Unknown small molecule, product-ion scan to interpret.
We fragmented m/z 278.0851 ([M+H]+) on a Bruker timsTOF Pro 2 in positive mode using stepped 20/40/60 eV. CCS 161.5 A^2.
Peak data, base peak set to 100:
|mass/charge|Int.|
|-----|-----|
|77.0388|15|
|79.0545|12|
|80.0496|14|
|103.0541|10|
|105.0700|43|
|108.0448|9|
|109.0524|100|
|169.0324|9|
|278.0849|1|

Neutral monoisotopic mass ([M+H]+): 278.0851 - 1.0073 = 277.0778 Da
Taking C14H15NO3S from the 28 candidates at 10 ppm (+2.0 ppm error, RDBE 8).
My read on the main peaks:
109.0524 C6H7NO+, loss of C8H9O2S
108.0448 C6H6NO+, loss of C8H10O2S
105.0700 C8H9+, loss of C6H7NO3S
103.0541 C8H7+, loss of C6H9NO3S
80.0496 C5H6N+, loss of C9H10O3S
79.0545 C6H7+, loss of C8H9NO3S
77.0388 C6H5+, loss of C8H11NO3S; phenyl
Product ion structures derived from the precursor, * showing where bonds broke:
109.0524 *Nc1ccccc1O
108.0448 *Nc1ccccc1O
105.0700 *c1ccc(C)cc1C
103.0541 *c1ccc(C)cc1C
Our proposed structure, Cc1ccc(S(=O)(=O)Nc2ccccc2O)c(C)c1, matches the formula C14H15NO3S.
